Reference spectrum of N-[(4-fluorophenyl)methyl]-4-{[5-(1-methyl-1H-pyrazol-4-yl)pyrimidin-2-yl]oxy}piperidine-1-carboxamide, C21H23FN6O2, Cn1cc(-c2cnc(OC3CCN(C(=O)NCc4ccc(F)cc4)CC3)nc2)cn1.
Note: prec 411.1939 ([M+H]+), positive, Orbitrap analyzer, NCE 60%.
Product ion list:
42.0337:4[C2H4N+] 55.0540:35[C4H7+] 56.0492:40[C3H6N+] 67.0539:19[C5H7+] 82.0648:5[C5H8N+] 84.0804:100[C5H10N+] 109.0444:34[C7H6F+] 110.0596:14[C6H8NO+] 177.0769:47[C8H9N4O+]
